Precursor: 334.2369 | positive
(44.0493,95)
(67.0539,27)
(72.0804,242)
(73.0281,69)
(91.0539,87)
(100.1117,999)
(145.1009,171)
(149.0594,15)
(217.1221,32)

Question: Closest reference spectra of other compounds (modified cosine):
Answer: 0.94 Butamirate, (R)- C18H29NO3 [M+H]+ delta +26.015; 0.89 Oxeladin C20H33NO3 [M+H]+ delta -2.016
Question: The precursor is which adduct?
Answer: [M+H]+
Question: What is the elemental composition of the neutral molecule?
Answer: C20H31NO3
Question: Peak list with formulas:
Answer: 217.1221 C14H17O2+; 145.1009 C11H13+; 100.1117 C6H14N+; 91.0539 C7H7+; 73.0281 C3H5O2+; 72.0804 C4H10N+; 44.0493 C2H6N+
Question: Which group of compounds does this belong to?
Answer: Benzenoids / Benzene and substituted derivatives
Question: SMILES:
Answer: CCN(CC)CCOCCOC(=O)C1(c2ccccc2)CCCC1
Question: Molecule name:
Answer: carbetapentane
Question: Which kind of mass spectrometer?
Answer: Orbitrap ID-X
Question: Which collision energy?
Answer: NCE 45
